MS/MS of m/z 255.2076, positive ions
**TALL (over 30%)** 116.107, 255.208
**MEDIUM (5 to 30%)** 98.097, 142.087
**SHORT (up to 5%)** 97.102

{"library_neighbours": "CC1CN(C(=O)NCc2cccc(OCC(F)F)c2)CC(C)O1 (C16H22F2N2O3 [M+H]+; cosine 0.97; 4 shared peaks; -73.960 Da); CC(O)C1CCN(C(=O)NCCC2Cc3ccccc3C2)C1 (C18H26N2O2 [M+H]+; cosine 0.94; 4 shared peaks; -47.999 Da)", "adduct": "[M+H]+", "candidate_formulas": "C14H26N2O2 (+3.5 ppm), C7H23FN8O (+9.6 ppm)", "formula": "C14H26N2O2", "fragments": "142.087 C7H12NO2+; 116.107 C6H14NO+; 98.097 C6H12N+", "smiles": "CC1CN(C(=O)NCC2(C)CCCC2)CC(C)O1", "instrument": "Bruker timsTOF Pro 2", "collision_energy": "20 eV", "ccs": "164.3"}
